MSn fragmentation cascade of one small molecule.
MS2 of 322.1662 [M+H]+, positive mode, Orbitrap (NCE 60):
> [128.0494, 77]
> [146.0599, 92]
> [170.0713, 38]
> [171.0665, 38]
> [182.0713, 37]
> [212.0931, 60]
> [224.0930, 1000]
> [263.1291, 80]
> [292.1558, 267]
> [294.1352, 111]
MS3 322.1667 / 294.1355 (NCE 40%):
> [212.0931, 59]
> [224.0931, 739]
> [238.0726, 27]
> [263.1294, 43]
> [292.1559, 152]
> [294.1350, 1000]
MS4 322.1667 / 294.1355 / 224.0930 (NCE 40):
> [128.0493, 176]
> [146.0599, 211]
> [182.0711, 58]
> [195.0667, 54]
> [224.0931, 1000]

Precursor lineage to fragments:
C18H20N5O+, minus C2H4 gives C16H16N5O+, minus C4H6O gives C12H10N5+
{"formula": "C18H19N5O", "smiles": "c1ccc(-c2cc(N3CCC4(CCO4)CC3)n3ncnc3n2)cc1", "name": "7-{5-phenyl-[1,2,4]triazolo[1,5-a]pyrimidin-7-yl}-1-oxa-7-azaspiro[3.5]nonane"}
